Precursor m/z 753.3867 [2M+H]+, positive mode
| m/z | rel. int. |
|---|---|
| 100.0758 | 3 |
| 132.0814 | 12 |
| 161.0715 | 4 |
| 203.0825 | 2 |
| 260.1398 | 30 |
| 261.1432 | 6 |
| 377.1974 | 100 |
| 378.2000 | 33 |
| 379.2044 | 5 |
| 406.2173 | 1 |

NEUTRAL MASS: 376.1899
FORMULA: C22H24N4O2
FRAGMENTS: 377.1974 C22H25N4O2+, 260.1398 C14H18N3O2+, 161.0715 C9H9N2O+, 132.0814 C9H10N+
NAME: 3-(5-cyano-2,4-dimethyl-6-oxo-1,6-dihydropyridin-3-yl)-N-[3-(1H-indol-1-yl)propyl]propanamide
SMILES: Cc1[nH]c(=O)c(C#N)c(C)c1CCC(=O)NCCCn1ccc2ccccc21
INSTRUMENT: Bruker timsTOF Pro 2
COLLISION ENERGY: stepped 20/40/60 eV
CCS: 264.3
